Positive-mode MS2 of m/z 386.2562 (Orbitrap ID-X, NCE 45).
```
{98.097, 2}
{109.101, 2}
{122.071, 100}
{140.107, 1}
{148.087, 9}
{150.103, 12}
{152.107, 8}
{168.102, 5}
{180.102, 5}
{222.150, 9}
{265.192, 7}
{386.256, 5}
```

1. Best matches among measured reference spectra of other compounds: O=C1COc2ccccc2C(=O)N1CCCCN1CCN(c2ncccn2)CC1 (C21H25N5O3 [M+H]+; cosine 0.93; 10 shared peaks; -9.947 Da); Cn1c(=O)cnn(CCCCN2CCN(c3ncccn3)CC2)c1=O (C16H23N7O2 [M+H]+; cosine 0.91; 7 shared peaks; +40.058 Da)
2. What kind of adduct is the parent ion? [M+H]+
3. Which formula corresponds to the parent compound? C21H31N5O2
4. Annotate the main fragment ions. 222.150 C13H20NO2+, 152.107 C9H14NO+, 150.103 C8H12N3+, 148.087 C8H10N3+, 122.071 C6H8N3+
5. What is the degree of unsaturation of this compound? 9
6. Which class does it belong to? Diazinanes / Piperazines
7. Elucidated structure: O=C1CC2(CCCC2)CC(=O)N1CCCCN1CCN(c2ncccn2)CC1
8. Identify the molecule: buspirone
